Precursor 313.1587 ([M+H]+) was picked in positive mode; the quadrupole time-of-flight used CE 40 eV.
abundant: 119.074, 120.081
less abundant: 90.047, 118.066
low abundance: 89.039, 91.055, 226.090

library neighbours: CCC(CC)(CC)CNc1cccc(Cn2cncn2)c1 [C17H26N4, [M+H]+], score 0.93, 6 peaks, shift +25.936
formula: C15H24N2O3S
fragments: 120.081 C8H10N+; 119.074 C8H9N+; 118.066 C8H8N+; 91.055 C7H7+; 90.047 C7H6+
diagnostic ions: 91.055 = benzyl/tropylium
smiles: CCCNC(=O)CNc1cccc(CS(=O)(=O)C(C)C)c1
